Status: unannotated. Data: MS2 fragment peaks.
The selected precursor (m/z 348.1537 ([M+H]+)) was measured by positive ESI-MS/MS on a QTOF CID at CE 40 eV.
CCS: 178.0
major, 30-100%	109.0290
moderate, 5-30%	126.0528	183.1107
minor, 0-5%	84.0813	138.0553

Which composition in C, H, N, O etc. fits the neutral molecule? C15H20F3N3O3
Functional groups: amide; tertiary amine; piperazine; furan; trifluoromethyl
Structure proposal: Cc1occc1C(=O)NCC(=O)N1CCN(CC(F)(F)F)C(C)C1
